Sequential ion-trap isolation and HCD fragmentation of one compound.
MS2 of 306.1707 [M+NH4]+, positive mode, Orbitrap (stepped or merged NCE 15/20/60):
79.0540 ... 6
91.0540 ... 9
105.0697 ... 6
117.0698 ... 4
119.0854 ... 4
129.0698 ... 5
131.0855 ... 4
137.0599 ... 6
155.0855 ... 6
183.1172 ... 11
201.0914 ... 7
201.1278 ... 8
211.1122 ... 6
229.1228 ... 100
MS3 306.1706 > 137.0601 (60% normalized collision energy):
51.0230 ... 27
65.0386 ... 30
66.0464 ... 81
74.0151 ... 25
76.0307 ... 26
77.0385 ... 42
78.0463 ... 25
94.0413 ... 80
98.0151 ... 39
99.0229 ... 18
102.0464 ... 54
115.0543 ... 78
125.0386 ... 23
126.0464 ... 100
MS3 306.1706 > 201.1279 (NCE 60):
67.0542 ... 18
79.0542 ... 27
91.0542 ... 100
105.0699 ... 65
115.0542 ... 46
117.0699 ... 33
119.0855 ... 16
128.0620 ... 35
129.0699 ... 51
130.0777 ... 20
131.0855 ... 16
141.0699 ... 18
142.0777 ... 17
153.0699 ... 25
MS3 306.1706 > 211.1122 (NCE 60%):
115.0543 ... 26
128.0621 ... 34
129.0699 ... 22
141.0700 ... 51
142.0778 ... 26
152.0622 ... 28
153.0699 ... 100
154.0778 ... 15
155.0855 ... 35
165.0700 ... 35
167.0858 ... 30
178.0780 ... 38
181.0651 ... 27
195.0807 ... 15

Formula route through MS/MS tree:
C17H24NO4+ -(C9H15NO2)-> C8H9O2+
C17H24NO4+ -(C3H7NO3)-> C14H17O+
C17H24NO4+ -(C2H9NO3)-> C15H15O+
{"formula": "C17H20O4", "smiles": "C1(=C)C(=O)OC2C1CCC(=C)C1CC(OC(C)=O)C(=C)C12", "name": "Zaluzanin D", "main_family": "Asteraceae"}
